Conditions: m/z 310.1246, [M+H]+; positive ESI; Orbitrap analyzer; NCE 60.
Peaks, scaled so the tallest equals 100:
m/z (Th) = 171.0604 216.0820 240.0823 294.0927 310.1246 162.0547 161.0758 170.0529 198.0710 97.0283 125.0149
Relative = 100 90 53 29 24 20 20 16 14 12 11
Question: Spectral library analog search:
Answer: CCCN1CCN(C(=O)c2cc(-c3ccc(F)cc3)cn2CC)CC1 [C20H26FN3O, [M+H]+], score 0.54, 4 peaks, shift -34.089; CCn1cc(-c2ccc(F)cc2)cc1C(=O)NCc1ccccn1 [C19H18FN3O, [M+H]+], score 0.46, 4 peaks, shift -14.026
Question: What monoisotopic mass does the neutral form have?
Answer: 309.1165
Question: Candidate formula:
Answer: C19H16FNO2
Question: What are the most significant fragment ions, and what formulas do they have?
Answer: 294.0927 C18H13FNO2+, 216.0820 C13H11FNO+, 198.0710 C13H9FN+
Question: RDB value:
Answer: 12
Question: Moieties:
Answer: benzene ring; pyridine; aryl fluoride
Question: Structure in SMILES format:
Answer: CCc1c(O)cc(-c2ccc(F)cc2)n(-c2ccccc2)c1=O
